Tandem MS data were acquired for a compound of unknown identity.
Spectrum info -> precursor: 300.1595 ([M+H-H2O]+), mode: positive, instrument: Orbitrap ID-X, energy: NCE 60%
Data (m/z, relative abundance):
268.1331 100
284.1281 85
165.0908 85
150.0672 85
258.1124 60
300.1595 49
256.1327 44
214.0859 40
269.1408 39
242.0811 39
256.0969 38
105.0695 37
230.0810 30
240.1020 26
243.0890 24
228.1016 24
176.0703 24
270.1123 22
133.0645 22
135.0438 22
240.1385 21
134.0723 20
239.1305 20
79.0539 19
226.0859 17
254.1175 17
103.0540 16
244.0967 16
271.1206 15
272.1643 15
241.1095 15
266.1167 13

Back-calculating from [M+H-H2O]+, 300.1595 + 17.0033 yields a neutral mass of 317.1628 Da.
Considering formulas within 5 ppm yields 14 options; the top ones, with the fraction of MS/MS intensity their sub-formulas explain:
C9H25FN5O4P -0.1 ppm, 87%
C18H23NO4 +0.3 ppm, 99%
C8H21F2N7O4 +1.5 ppm, 90%
C13H24ClN5O2 +2.9 ppm, 97%
C12H24N5O3P +3.5 ppm, 93%
Since C18H23NO4 explains more fragment intensity than any rival, it was chosen (+0.3 ppm, RDBE 8).
How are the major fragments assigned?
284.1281 C17H18NO3+, loss of CH4
269.1408 C17H19NO2+, loss of CH3O
268.1331 C17H18NO2+, loss of methanol (CH4O)
258.1124 C15H16NO3+, loss of C3H6
256.1327 C16H18NO2+, loss of C2H4O
242.0811 C14H12NO3+, loss of C4H10
214.0859 C13H12NO2+, loss of C5H10O
165.0908 C10H13O2+, loss of C8H9NO
150.0672 C9H10O2+, loss of C9H12NO
Each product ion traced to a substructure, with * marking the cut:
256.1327 *c1ccc(CCN2C(=O)C3=C(CCCC3)C2O)cc1*
165.0908 *CCc1ccc(OC)c(OC)c1
150.0672 *Cc1ccc(OC)c(OC)c1
Best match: 2-[2-(3,4-dimethoxyphenyl)ethyl]-3-hydroxy-2,3,4,5,6,7-hexahydro-1H-isoindol-1-one (C18H23NO4), SMILES COc1ccc(CCN2C(=O)C3=C(CCCC3)C2O)cc1OC
